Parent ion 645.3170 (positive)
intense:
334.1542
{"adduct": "[2M+Na]+", "formula": "C18H21N3O2", "precursor_ion": "C36H42N6NaO4+", "instrument": "Bruker timsTOF Pro 2", "collision_energy": "60 eV", "ccs": "270.5"}
